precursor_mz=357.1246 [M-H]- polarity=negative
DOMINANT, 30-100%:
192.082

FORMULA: C22H18N2O3
FRAGMENTS: 192.082 C14H10N-
SMILES: O=C(CCNC(=O)c1ccco1)Nc1cccc(C#Cc2ccccc2)c1
INSTRUMENT: Bruker timsTOF Pro 2
COLLISION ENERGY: 60 eV
CCS: 198.4
